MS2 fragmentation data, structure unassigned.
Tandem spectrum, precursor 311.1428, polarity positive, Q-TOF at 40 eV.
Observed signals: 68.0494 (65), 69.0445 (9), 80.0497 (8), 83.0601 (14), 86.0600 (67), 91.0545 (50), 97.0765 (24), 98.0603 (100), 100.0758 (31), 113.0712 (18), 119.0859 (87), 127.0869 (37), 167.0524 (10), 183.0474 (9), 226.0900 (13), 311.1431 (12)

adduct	[M+H]+
formula	C15H22N2O3S
smiles	CC(C)c1cccc(S(=O)(=O)N2CCOC3CNCC32)c1
